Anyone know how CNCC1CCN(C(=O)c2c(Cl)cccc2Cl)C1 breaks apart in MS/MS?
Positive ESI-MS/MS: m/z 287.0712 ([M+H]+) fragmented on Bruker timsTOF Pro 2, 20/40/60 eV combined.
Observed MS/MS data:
Masse 108.985 Int. 15, Masse 144.962 Int. 30, Masse 172.957 Int. 100, Masse 256.030 Int. 2, Masse 287.071 Int. 60
Collision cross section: 157.8
